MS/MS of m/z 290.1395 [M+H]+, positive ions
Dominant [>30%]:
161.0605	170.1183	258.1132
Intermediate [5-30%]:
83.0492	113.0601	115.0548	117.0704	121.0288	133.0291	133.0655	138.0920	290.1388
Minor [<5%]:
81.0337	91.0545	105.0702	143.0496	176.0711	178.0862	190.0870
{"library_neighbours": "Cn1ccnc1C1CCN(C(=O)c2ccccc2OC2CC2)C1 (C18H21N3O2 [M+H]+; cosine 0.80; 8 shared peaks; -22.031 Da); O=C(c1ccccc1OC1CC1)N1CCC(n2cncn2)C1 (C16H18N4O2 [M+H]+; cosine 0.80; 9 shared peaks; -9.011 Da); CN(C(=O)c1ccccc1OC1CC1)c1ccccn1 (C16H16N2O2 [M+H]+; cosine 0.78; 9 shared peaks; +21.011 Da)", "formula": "C16H19NO4", "fragments": "258.1132 C15H16NO3+; 161.0605 C10H9O2+; 133.0655 C9H9O+; 133.0291 C8H5O2+; 117.0704 C9H9+; 115.0548 C9H7+; 113.0601 C6H9O2+; 83.0492 C5H7O+", "neutral_losses": "CH4O (methanol) to 258.1132", "name": "methyl 1-{[(2-cyclopropoxyphenyl)formamido]methyl}cyclopropane-1-carboxylate", "smiles": "COC(=O)C1(CNC(=O)c2ccccc2OC2CC2)CC1", "instrument": "Bruker timsTOF Pro 2", "collision_energy": "20 eV", "ccs": "166.1"}
